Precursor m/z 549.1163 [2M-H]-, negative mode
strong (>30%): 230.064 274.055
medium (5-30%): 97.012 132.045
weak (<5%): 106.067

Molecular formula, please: C14H13NO3S. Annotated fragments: 274.055 C14H12NO3S-, 230.064 C13H12NOS-, 97.012 C5H5S-. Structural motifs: carboxylic acid, amide, benzene ring, thiophene. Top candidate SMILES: Cc1ccc(C(=O)Nc2cccc(CC(=O)O)c2)s1. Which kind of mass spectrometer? Bruker timsTOF Pro 2. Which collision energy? stepped 20/40/60 eV. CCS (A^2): 222.6.
